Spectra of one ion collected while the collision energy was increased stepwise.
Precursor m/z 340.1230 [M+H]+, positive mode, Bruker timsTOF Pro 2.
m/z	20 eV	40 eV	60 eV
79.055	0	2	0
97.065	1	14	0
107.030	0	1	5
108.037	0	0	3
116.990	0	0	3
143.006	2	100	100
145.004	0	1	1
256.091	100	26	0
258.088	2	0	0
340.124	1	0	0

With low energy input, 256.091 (C13H16ClFNO+) is the prominent product ion; with high energy input, 143.006 (C7H5ClF+) is.
Annotated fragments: 256.091 C13H16ClFNO+, 143.006 C7H5ClF+, 97.065 C6H9O+
Anyone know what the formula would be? C16H19ClFN3O2
Which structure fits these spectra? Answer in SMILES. Cc1noc(C(NCc2c(F)cccc2Cl)C2CCOCC2)n1
What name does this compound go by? [(2-chloro-6-fluorophenyl)methyl][(3-methyl-1,2,4-oxadiazol-5-yl)(oxan-4-yl)methyl]amine
